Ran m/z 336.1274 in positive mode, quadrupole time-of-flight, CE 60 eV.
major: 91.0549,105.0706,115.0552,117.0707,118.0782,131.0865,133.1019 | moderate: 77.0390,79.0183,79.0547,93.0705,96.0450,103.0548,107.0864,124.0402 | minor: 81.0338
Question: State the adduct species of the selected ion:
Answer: [M+H]+
Question: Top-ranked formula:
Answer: C17H21NO4S
Question: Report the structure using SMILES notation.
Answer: Cc1cc(C)cc(C(C)NC(=O)c2ccc(CS(C)(=O)=O)o2)c1
